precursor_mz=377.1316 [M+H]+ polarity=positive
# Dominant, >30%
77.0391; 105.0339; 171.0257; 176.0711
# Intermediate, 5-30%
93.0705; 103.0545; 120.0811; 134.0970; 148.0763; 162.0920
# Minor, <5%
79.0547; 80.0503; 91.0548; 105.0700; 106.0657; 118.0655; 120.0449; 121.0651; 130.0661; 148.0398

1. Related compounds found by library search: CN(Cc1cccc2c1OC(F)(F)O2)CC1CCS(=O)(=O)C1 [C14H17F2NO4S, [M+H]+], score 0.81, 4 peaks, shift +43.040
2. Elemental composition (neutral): C19H18F2N2O4
3. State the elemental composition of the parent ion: C19H19F2N2O4+
4. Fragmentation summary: 176.0711 C10H10NO2+, 171.0257 C8H5F2O2+, 134.0970 C9H12N+, 120.0811 C8H10N+, 105.0339 C7H5O+, 103.0545 C8H7+, 77.0391 C6H5+
5. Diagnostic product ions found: 77.0391 = phenyl
6. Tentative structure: CN(Cc1ccc2c(c1)OC(F)(F)O2)C(=O)c1cc2c([nH]c1=O)CCCC2
7. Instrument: Bruker timsTOF Pro 2
8. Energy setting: 60 eV
9. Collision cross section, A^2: 187.0
